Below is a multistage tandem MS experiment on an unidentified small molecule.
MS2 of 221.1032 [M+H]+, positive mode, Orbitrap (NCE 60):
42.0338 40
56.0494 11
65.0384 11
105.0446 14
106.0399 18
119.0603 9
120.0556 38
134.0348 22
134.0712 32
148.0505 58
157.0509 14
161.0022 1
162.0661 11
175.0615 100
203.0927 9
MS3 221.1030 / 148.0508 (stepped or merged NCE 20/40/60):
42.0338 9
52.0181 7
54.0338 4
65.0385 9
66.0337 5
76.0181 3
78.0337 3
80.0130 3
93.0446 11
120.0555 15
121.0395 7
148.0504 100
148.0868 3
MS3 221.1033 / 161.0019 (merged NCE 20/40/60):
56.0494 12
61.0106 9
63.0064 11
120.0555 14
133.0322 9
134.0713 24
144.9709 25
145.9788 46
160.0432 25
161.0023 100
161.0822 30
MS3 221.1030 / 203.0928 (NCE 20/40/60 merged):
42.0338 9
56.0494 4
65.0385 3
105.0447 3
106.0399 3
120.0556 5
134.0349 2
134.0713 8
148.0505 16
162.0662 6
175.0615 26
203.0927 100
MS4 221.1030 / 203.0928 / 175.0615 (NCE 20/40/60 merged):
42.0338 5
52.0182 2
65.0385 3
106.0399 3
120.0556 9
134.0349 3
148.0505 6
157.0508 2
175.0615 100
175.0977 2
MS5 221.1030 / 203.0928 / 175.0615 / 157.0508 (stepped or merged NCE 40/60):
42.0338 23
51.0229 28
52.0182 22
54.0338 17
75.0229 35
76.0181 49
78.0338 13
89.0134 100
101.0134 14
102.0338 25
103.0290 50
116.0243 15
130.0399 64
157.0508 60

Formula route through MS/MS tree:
C10H13N4O2+, minus H2O gives C10H11N4O+, minus C2H4 gives C8H7N4O+, minus H2O gives C8H5N4+
Which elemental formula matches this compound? C10H12N4O2
Q: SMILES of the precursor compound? CCn1cc(-c2nn(C)cc2C(=O)O)cn1
